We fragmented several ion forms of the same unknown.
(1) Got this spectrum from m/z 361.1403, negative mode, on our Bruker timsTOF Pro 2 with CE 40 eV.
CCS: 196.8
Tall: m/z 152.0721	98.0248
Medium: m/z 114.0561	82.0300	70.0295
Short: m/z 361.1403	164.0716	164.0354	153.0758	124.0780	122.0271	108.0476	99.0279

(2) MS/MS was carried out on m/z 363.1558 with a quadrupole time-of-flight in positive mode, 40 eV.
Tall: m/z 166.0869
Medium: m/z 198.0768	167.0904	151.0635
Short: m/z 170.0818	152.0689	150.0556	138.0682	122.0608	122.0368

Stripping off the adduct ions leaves 362.1476 from 361.1403 as [M-H]-; 362.1485 from 363.1558 as [M+H]+.
Predicted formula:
C18H22N2O6
Annotated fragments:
from the [M+H]+ precursor, 198.0768 C9H12NO4+; 166.0869 C9H12NO2+; 151.0635 C8H9NO2+; 150.0556 C8H8NO2+
Resolved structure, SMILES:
COc1ccc(N2CC(C(=O)N3CCC(C(=O)O)C3)CC2=O)cc1OC
